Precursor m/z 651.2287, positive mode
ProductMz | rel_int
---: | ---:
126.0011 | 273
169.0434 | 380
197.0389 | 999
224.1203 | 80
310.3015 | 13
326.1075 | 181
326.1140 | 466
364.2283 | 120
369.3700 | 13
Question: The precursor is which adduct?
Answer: [2M+H]+
Question: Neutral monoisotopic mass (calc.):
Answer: 325.1096
Question: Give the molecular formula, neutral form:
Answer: C14H19N3O4S
Question: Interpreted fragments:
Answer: 224.1203 C11H18N3S+; 169.0434 C7H9N2OS+; 126.0011 C5H4NOS+
Question: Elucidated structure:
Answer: Cc1ncsc1C(=O)N(C)CC(=O)N1CCCC(C(=O)O)C1
Question: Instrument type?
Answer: Bruker timsTOF Pro 2
Question: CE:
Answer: 20/40/60 eV combined
Question: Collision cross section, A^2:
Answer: 245.2
